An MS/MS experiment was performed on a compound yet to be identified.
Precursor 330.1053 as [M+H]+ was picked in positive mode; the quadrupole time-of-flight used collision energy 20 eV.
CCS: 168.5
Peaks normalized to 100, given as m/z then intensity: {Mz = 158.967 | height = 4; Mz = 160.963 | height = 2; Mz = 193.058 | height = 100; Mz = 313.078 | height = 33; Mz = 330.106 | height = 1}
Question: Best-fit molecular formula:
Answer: C17H13F2N3O2
Question: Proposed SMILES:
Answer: NC(=O)c1ccccc1OCc1ccn(-c2ccc(F)cc2F)n1
